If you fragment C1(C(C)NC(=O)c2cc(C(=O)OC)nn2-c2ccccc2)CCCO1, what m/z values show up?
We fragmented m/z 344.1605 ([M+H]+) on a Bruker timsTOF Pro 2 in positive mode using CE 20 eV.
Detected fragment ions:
strong (>30%): 344.1610 [C18H22N3O4+] 312.1347 [C17H18N3O3+]
medium (5-30%): 330.1461 [C17H20N3O4+] 246.0882 [C12H12N3O3+] 229.0615 [C12H9N2O3+] 99.0813 [C6H11O+]
weak (<5%): 214.0619 [C11H8N3O2+]
